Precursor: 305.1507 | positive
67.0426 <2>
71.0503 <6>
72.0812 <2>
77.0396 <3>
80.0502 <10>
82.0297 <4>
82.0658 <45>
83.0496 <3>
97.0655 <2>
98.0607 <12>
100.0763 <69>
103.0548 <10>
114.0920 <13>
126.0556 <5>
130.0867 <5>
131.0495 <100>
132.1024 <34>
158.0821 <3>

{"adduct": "[M+H]+", "candidate_formulas": "C16H20N2O4 (+3.7 ppm), C11H21ClN6O2 (+6.5 ppm), C16H21ClN4 (-6.7 ppm), C21H20O2 (-9.6 ppm); 31 CHNOPSFCl formulas within 10 ppm", "formula": "C16H20N2O4", "precursor_ion": "C16H21N2O4+", "fragments": "132.1024 C6H14NO2+; 131.0495 C9H7O+; 114.0920 C6H12NO+; 100.0763 C5H10NO+; 82.0658 C5H8N+", "smiles": "COCC1CC(O)CN1C(=O)NCc1coc2ccccc12", "instrument": "Bruker timsTOF Pro 2", "collision_energy": "40 eV", "ccs": "173.2"}
